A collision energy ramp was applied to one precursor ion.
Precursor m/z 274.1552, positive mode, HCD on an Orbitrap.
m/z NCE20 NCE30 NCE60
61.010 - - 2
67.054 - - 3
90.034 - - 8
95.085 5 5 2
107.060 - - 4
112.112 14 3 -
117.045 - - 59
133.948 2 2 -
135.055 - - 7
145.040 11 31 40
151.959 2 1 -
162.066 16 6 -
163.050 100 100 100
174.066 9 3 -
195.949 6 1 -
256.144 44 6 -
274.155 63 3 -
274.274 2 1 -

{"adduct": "[M+H]+", "formula": "C15H19N3O2", "smiles": "O=C(NCC(O)C1CCCC1)c1cc2cccnc2[nH]1"}
